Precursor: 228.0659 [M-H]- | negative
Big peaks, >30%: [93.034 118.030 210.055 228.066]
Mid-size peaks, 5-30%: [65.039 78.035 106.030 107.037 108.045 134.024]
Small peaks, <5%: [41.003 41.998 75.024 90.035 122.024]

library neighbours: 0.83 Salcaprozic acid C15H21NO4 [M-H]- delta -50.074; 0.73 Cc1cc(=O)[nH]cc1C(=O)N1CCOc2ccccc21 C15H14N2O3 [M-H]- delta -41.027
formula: C13H11NO3
fragments: 210.055 C13H8NO2-; 134.024 C7H4NO2-; 118.030 C7H4NO-; 108.045 C6H6NO-; 93.034 C6H5O-
neutral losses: H2O (water) to 210.055
diagnostic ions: 41.998 = cyanate
smiles: O=C(Nc1ccc(O)cc1)c1ccccc1O
name: osalmid
instrument: Orbitrap ID-X, MSn scans merged into one pseudo-MS2
collision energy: NCE 20/40/45/60 merged
